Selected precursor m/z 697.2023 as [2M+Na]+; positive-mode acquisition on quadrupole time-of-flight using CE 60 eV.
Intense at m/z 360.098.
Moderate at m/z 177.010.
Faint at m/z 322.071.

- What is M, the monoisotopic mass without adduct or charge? 337.1060
- Based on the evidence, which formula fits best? C16H17F2N3OS
